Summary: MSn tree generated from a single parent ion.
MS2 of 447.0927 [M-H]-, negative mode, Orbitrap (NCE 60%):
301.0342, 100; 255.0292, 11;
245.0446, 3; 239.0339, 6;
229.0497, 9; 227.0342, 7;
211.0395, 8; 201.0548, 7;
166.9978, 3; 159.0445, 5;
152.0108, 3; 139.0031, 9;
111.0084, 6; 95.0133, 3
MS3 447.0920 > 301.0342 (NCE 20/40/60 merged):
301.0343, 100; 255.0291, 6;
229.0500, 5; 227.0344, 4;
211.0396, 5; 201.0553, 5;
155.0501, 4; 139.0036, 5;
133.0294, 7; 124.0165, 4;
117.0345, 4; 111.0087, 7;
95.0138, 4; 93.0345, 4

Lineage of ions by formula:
C21H19O11- -(C6H10O4)-> C15H9O7-
Composition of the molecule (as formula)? C21H20O11
Top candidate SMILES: c1(=O)c(O)c(-c2ccc(O)cc2)oc2c(O)c(OC3OC(C)C(O)C(O)C3O)cc(O)c12
Best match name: Rhodionin
Which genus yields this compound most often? Rhodiola
